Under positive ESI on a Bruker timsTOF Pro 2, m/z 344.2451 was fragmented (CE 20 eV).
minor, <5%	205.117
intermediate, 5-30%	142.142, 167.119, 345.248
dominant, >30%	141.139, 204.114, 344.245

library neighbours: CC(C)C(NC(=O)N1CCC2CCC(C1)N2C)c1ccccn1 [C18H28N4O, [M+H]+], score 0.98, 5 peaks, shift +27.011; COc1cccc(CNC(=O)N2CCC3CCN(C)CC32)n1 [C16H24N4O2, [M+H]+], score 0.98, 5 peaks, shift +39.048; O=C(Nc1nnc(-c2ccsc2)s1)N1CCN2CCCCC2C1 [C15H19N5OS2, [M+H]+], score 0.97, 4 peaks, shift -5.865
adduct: [M+H]+
neutral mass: 343.2372
candidate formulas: C11H31ClFN9 (+0.9 ppm), C19H29N5O (+1.8 ppm), C18H34ClN3O (-3.5 ppm), C18H33NO5 (+5.7 ppm); 11 CHNOPSFCl formulas within 10 ppm
formula: C19H29N5O
smiles: C1CC2CN(C(=O)NC3CCN(c4ccccn4)CC3)CCC1N2C
